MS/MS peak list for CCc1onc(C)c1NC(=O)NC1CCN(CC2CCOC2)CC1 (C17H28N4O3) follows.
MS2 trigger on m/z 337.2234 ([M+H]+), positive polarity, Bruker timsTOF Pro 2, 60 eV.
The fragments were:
(70.066;16)
(83.050;8)
(84.082;4)
(96.045;5)
(96.082;13)
(98.097;100)
(139.087;71)
(211.144;8)
